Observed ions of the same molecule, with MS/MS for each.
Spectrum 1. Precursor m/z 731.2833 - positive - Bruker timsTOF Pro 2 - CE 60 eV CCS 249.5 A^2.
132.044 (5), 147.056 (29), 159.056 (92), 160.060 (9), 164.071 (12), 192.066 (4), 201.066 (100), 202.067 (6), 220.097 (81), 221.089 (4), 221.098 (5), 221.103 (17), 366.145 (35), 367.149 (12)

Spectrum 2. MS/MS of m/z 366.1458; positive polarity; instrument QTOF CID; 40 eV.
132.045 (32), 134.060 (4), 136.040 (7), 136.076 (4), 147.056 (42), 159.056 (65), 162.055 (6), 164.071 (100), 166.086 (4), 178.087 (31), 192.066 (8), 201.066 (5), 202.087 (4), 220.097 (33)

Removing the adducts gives 365.1380 from 731.2833 as [2M+H]+; 365.1385 from 366.1458 as [M+H]+.
Give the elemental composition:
C20H19N3O4
Which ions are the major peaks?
from the [M+H]+ precursor, 220.097 C12H14NO3+; 164.071 C9H10NO2+; 159.056 C9H7N2O+; 147.056 C8H7N2O+; 132.045 C8H6NO+
Translate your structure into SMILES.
O=C(CCn1ncc(=O)c2ccccc21)Nc1ccc2c(c1)OCCCO2
